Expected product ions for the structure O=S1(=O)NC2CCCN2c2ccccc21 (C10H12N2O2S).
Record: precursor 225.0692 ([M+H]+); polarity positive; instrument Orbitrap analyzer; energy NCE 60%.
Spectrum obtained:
143.0730:100[C10H9N+] 115.0541:96[C9H7+] 117.0697:94[C9H9+] 144.0808:64[C10H10N+] 104.0493:55[C7H6N+] 145.0648:47 91.0541:43 109.0105:37 95.0489:29 148.0215:26[C8H6NS+] 155.0604:22
